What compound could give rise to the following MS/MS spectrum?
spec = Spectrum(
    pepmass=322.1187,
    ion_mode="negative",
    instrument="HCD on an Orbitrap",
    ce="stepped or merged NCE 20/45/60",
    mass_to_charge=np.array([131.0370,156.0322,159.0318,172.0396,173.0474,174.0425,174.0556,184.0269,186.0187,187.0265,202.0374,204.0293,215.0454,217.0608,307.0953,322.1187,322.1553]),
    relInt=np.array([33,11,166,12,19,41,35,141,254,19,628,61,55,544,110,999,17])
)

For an [M-H]- ion, the uncharged species has mass 322.1187 + 1.0073 = 323.1260 Da.
Considering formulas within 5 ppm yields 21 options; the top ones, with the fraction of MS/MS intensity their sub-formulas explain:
C18H17N3O3 -3.1 ppm, 97%
C9H19FN7O3P -3.5 ppm, 97%
C10H19ClFN7O2 -4.0 ppm, 90%
Equal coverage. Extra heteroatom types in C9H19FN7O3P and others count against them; C18H17N3O3 stands (-3.1 ppm, RDBE 12).
Going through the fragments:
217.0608 C11H9N2O3-, loss of C7H7N
202.0374 C10H6N2O3-, loss of C8H10N
186.0187 C10H4NO3-, loss of C8H12N2
184.0269 C10H4N2O2-, loss of C8H12NO
159.0318 C9H5NO2-, loss of C9H11N2O
Candidate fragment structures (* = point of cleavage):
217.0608 *NC(=O)c1c[nH]c2cc(OC)ccc2c1=O
202.0374 *NC(=O)c1c[nH]c2cc(O*)ccc2c1=O
186.0187 *Oc1ccc2c(=O)c(C(*)=O)c[nH]c2c1
184.0269 *NC(=O)c1c[nH]c2cc(*)ccc2c1=O
Identified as COc1ccc2c(=O)c(C(=O)NCCc3ccccn3)c[nH]c2c1 (molecular formula C18H17N3O3).
